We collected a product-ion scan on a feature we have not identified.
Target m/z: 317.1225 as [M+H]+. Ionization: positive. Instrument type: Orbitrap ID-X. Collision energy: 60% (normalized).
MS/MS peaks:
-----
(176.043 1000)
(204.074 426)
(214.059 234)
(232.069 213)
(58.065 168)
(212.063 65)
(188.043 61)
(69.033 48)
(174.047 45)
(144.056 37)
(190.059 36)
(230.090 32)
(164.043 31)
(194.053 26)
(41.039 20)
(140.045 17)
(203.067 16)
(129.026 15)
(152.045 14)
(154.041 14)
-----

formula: C13H15F3N4O2
groups: amide; morpholine; pyrimidine; trifluoromethyl
smiles: O=C(NC1CC1)C1CN(c2nccc(C(F)(F)F)n2)CCO1
name: N-cyclopropyl-4-[4-(trifluoromethyl)pyrimidin-2-yl]morpholine-2-carboxamide
